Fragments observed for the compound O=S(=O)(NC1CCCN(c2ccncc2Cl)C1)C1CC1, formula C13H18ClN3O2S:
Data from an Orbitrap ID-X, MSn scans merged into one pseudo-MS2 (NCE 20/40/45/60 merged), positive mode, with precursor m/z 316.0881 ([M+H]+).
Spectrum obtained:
51.023:7 65.039:9 78.034:14 92.049:10 113.003:14 127.018:25 141.021:22 142.029:9 154.029:10 155.037:7 195.068:15 316.088:100
